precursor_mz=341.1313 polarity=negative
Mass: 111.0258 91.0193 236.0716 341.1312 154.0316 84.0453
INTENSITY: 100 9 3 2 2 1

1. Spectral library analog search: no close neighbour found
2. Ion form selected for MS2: [M-H]-
3. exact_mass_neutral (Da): 342.1380
4. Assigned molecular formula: C19H19FN2O3
5. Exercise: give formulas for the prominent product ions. 236.0716 C15H10NO2-, 111.0258 C6H4FO-, 91.0193 C6H3O-
6. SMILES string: O=C(NCc1ccccc1CN1CCCC1=O)c1c(O)cccc1F
7. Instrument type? Bruker timsTOF Pro 2
8. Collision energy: 40 eV
9. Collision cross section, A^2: 179.0
